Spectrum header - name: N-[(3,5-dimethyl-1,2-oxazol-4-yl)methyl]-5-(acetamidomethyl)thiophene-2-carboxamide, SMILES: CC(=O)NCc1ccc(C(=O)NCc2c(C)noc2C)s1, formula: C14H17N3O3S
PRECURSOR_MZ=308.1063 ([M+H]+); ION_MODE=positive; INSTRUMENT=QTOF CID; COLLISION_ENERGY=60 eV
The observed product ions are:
**+++ (above 30% of base peak)** 97.0107 [C5H5S+],112.0215 [C5H6NS+]
**++ (5-30%)** 68.0499 [C4H6N+],78.0342 [C5H4N+],110.9898 [C5H3OS+],99.0064,98.0600 [C5H8NO+]
**+ (below 5%)** 110.0599 [C6H8NO+],83.0606 [C4H7N2+],85.0103 [C4H5S+],96.0030 [C5H4S+],140.0179 [C6H6NOS+],114.0171
